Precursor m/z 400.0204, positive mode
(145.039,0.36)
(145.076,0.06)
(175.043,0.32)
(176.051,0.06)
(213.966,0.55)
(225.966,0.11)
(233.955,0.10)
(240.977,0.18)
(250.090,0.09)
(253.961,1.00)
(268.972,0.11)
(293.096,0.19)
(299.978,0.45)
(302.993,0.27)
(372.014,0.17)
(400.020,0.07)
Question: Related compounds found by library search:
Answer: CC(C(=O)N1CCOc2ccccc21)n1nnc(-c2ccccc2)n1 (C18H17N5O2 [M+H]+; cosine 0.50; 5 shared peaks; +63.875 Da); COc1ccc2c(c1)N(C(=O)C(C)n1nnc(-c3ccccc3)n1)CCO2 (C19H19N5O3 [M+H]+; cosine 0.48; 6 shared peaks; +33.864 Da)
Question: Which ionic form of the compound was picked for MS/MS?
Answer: [M+H]+
Question: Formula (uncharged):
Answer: C17H11BrFN5O
Question: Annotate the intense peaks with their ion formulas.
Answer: 145.039 C8H5N2O+
Question: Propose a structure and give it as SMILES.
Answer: Cc1c(-c2nc(-c3ccccc3)no2)nnn1-c1ccc(Br)cc1F
Question: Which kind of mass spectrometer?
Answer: Orbitrap ID-X
Question: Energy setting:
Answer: NCE 20%
